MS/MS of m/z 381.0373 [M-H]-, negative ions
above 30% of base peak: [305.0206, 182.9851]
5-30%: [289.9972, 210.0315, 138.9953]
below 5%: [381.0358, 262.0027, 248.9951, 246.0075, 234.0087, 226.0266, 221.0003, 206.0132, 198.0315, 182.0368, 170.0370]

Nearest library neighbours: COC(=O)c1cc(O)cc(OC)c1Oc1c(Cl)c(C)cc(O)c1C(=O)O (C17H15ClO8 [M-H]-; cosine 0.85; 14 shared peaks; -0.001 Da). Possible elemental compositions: C12H16Cl2N4O6 (-0.3 ppm), C18H16ClFO4S (+1.0 ppm), C14H15ClN6OS2 (+2.2 ppm), C17H15ClO8 (-2.5 ppm), C16H12F2N2O5S (+2.8 ppm); 105 CHNOPSFCl formulas within 5 ppm. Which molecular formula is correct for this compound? C17H15ClO8. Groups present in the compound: carboxylic acid, ester, phenol, methoxy, benzene ring, aryl chloride. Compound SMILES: COC(=O)c1cc(O)cc(OC)c1Oc1cc(C)c(Cl)c(O)c1C(=O)O. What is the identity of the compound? Isodihydromaldoxin. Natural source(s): Aspergillus flavipes. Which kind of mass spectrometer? Orbitrap ID-X. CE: NCE 15/20/60 merged.
